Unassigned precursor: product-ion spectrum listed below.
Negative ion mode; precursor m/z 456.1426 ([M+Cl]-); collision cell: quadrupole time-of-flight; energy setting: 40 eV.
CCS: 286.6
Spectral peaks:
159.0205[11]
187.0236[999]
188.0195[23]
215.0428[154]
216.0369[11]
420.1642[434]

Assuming [M+Cl]-, what neutral mass results? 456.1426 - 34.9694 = 421.1732 Da.
formula_candidates=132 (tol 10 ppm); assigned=C20H22F3N5O2; error=+1.5 ppm; rdbe=11
Formulas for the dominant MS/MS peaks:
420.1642 C20H21F3N5O2-, loss of hydrogen chloride (ClH)
187.0236 C6H2F3N4-, loss of C14H20ClNO2
Parts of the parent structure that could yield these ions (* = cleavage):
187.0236 *c1ccc2nnc(C(F)(F)F)n2n1
The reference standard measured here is N-{[4-(4-ethoxyphenyl)oxan-4-yl]methyl}-3-(trifluoromethyl)-[1,2,4]triazolo[4,3-b]pyridazin-6-amine, C20H22F3N5O2, CCOc1ccc(C2(CNc3ccc4nnc(C(F)(F)F)n4n3)CCOCC2)cc1.
